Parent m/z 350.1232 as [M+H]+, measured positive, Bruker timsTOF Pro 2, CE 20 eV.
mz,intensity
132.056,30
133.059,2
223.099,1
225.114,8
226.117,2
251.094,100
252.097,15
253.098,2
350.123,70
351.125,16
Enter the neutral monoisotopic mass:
349.1150
Label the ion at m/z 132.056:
C7H6N3+
Deduce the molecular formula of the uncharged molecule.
C16H14F3N5O
Q: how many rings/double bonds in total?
11
Groups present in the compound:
amide; aniline nitrogen; benzene ring; imidazole; pyrimidine; trifluoromethyl
Proposed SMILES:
O=C(NCC(F)(F)F)c1ccccc1NCc1cn2cccnc2n1
What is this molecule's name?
2-[({imidazo[1,2-a]pyrimidin-2-yl}methyl)amino]-N-(2,2,2-trifluoroethyl)benzamide
